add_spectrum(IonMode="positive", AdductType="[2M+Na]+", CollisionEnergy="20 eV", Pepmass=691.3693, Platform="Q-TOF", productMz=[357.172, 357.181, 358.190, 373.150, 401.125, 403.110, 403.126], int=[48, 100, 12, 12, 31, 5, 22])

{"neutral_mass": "334.1893", "formula": "C18H26N2O4"}
